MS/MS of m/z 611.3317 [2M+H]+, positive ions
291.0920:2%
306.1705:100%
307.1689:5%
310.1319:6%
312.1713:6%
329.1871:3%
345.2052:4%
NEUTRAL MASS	305.1627
FORMULA	C17H23NO4
FRAGMENTS	306.1705 C17H24NO4+
INSTRUMENT	Bruker timsTOF Pro 2
COLLISION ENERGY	20 eV
CCS	249.8
